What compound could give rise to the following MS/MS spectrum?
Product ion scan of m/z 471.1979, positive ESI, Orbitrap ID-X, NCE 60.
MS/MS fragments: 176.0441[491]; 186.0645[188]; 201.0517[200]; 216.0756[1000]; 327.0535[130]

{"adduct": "[M+Na]+", "neutral_mass": "448.2097", "formula": "C24H32O8", "rdbe": "9", "class": "Organooxygen compounds", "name": "Isoasatone A", "smiles": "C12C(C=CC)=CC(OC)(C(=O)C1(OC)OC)C1(CC=C)C=C(OC)C(=O)C(OC)(OC)C21"}
